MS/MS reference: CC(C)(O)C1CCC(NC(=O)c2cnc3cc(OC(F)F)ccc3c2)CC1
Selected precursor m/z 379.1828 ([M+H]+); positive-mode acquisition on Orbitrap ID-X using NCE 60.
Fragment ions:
+ (up to 5%): 69.0698 [C5H9+],70.0651 [C4H8N+],93.0697 [C7H9+],162.0550
++ (5 to 30%): 79.0542 [C6H7+],82.0651 [C5H8N+],95.0854 [C7H11+],96.0807 [C6H10N+],123.1168 [C9H15+],138.1276 [C9H16N+],146.0600 [C9H8NO+],194.0412 [C10H6F2NO+],196.0568 [C10H8F2NO+]
+++ (over 30%): 67.0542 [C5H7+],81.0698 [C6H9+],189.0659 [C10H9N2O2+],212.0518,222.0363 [C11H6F2NO2+],224.0519 [C11H8F2NO2+],239.0627 [C11H9F2N2O2+]
